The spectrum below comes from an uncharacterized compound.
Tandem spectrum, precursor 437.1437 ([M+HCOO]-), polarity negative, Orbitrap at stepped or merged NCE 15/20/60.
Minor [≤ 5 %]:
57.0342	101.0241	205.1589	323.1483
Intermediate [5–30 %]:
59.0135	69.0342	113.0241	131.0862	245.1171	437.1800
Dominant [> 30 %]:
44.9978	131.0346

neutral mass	392.1471
precursor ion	C21H25O10-
fragments	245.1171 C15H17O3-; 69.0342 C4H5O-; 44.9978 CHO2-
diagnostic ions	59.0135 = acetate or sugar cross-ring ion
formula	C20H24O8
rdbe	9
class	Prenol lipids / Terpene lactones
np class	Terpenoids / Sesquiterpenoids / Elemane sesquiterpenoids
groups	ester; lactone; alcohol; methoxy
smiles	C=CC12COC(=O)C(=C)C1C(O)C(C(=C)C(=O)OC)C(OC(=O)C(=C)CO)C2
name	Vernodalol
reported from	Gymnanthemum amygdalinum, Distephanus angulifolius, Baccharoides anthelmintica, Baccharoides lasiopus
